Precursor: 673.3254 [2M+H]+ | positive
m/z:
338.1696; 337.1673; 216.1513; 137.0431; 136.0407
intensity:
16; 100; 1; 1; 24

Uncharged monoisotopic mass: 336.1586. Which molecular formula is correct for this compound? C19H20N4O2. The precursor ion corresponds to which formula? C38H41N8O4+. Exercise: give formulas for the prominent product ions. 337.1673 C19H21N4O2+, 136.0407 C7H6NO2+. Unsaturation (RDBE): 12. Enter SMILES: c1ccnc(OC)c1C(=O)N1CCC(c2c[nH]c3ncccc23)CC1. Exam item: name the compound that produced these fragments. 2-methoxy-3-(4-{1H-pyrrolo[2,3-b]pyridin-3-yl}piperidine-1-carbonyl)pyridine. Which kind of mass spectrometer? Bruker timsTOF Pro 2. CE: 20/40/60 eV combined. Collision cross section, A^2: 256.3.
